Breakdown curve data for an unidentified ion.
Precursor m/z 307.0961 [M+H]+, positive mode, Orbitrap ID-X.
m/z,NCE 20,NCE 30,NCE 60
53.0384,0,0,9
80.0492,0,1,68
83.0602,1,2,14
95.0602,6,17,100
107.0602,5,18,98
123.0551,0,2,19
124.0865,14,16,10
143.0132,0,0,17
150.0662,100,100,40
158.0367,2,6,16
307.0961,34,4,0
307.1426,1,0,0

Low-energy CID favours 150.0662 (C7H8N3O+), whereas high-energy CID favours 95.0602 (C5H7N2+).
fragments	158.0367 C7H9ClNO+, 150.0662 C7H8N3O+, 124.0865 C6H10N3+, 107.0602 C6H7N2+, 95.0602 C5H7N2+, 83.0602 C4H7N2+, 80.0492 C5H6N+
formula	C14H15ClN4O2
smiles	c1(OC)ccc(Cl)cc1NC(=O)N1CCc2nc[nH]c2C1
name	N-(5-CHLORO-2-METHOXYPHENYL)-1H,4H,5H,6H,7H-IMIDAZO[4,5-C]PYRIDINE-5-CARBOXAMIDE
